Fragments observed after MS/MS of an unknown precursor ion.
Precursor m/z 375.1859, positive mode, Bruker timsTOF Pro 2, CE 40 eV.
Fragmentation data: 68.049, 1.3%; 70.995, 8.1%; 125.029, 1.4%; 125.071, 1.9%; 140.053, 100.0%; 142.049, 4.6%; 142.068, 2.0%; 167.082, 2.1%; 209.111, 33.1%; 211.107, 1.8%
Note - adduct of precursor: [M+H]+. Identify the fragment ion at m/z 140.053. C7H10NS+. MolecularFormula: C19H26N4O2S. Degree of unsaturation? 9. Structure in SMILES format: CCCc1nc(CN2CCC(Oc3ccnc(CNC(C)=O)c3)C2)cs1.
